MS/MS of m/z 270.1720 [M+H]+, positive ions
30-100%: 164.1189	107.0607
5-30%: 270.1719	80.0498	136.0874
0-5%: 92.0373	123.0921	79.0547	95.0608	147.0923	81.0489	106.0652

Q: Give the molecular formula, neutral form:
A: C15H19N5
Q: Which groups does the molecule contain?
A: pyridine; pyrimidine
Q: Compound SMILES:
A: Cc1nc2c(c(NCc3ccc(N)nc3)n1)CCCC2
Q: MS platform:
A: Bruker timsTOF Pro 2
Q: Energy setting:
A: stepped 20/40/60 eV
Q: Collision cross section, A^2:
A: 170.1
